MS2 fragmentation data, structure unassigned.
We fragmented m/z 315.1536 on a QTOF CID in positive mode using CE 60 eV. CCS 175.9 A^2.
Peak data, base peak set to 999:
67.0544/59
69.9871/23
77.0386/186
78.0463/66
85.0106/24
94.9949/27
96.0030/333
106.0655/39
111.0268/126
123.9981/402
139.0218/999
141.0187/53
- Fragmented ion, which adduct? [M+H]+
- What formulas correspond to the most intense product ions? 139.0218 C7H7OS+; 123.9981 C6H4OS+; 96.0030 C5H4S+
- Which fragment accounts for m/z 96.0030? C5H4S+
- Identify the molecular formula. C18H22N2OS
- Which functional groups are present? amide; aniline nitrogen; benzene ring; pyrrolidine; thiophene
- SMILES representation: c1ccccc1N1CCC(CNC(=O)c2ccc(CC)s2)C1
